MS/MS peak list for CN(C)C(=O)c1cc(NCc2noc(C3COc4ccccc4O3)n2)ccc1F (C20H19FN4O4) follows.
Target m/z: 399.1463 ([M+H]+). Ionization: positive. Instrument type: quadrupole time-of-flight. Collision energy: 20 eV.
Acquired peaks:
mass = [195.094, 326.094, 327.093, 354.090, 399.147];
RelativeIntensity = [100, 7, 2, 20, 37];
ion = ["C10H12FN2O+", "C17H13FN3O3+", "", "C18H13FN3O4+", "C20H20FN4O4+"]
